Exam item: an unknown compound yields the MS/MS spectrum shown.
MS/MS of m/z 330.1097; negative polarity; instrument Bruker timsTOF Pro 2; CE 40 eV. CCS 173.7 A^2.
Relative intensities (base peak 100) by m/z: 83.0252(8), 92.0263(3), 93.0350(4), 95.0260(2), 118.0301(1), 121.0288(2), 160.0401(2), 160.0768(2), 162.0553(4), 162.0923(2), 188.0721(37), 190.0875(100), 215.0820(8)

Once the [M-H]- adduct is accounted for, M = 330.1097 + 1.0073 = 331.1170 Da.
Formula: C16H17N3O5, +0.5 ppm, RDBE 10 (one of 60 candidates at 10 ppm).
Breaking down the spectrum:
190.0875 C11H12NO2-, loss of C5H4N2O3
188.0721 C11H10NO2-, loss of C5H6N2O3
162.0553 C9H8NO2-, loss of C7H8N2O3
93.0350 C6H5O-, loss of C10H11N3O4
83.0252 C3H3N2O-, loss of C13H13NO4
Record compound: (2S)-1-{3-[(5-methyl-1,2,4-oxadiazol-3-yl)methoxy]benzoyl}pyrrolidine-2-carboxylic acid [C16H17N3O5] Cc1nc(COc2cccc(C(=O)N3CCCC3C(=O)O)c2)no1
